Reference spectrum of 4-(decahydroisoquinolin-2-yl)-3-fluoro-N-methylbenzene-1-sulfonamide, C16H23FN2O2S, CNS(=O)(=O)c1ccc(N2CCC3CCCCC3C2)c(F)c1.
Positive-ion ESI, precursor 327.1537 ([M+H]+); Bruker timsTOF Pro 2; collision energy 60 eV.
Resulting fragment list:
strong (>30%): 123.0482 217.0448
medium (5-30%): 122.0406 140.0513 153.0827
weak (<5%): 76.0309 77.0381 79.0543 81.0703 95.0292 111.0481 138.0357
Collision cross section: 179.9
